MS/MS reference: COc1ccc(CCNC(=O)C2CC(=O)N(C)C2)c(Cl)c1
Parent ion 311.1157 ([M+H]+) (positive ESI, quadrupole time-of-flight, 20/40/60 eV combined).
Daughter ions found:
77.039 | 9 = C6H5+
90.047 | 6 = C7H6+
91.055 | 6 = C7H7+
98.061 | 14 = C5H8NO+
103.055 | 22 = C8H7+
118.042 | 10
119.050 | 7 = C8H7O+
133.065 | 17 = C9H9O+
134.073 | 26
154.019 | 9 = C8H7ClO+
169.042 | 100 = C9H10ClO+
186.069 | 6 = C9H13ClNO+
268.074 | 67 = C13H15ClNO3+
311.117 | 82 = C15H20ClN2O3+
Ion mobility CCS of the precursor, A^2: 160.9
